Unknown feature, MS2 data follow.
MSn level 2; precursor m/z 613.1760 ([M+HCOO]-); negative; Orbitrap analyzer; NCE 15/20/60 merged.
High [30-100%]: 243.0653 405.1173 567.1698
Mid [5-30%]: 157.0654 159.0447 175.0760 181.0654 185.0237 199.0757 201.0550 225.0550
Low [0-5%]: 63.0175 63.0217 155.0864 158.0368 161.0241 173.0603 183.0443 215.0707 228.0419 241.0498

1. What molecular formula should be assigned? C26H32O14
2. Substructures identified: phenol; alcohol; glycoside; benzene ring
3. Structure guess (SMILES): OCC1OC(Oc2cc(O)cc(C=Cc3ccc(OC4OC(CO)C(O)C(O)C4O)cc3O)c2)C(O)C(O)C1O
4. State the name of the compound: Mulberroside A
5. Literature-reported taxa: Morus alba, Morus nigra, Morus lhou
